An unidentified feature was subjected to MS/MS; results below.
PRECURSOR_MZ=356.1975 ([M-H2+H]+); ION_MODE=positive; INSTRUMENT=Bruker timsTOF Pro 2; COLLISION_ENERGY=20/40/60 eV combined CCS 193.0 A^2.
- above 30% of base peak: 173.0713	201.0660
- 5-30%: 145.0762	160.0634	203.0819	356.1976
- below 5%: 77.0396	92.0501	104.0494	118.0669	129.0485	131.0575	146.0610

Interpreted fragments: 203.0819 C11H11N2O2+, 201.0660 C11H9N2O2+, 173.0713 C10H9N2O+. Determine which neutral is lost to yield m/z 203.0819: C9H15NO. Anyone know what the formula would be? C20H27N3O3. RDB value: 9. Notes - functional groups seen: amide; lactam; aniline nitrogen; benzene ring; piperidine. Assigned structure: CC1C(=O)Nc2cc(C(=O)N3CCC(C4CCCO4)CC3)ccc2N1C.
